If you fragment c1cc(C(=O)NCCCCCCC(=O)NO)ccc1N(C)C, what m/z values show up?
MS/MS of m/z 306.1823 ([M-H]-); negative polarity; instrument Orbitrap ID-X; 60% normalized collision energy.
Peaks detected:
41.9981: 100 CNO-, 57.9930: 8 CNO2-, 71.0134: 28 C3H3O2-
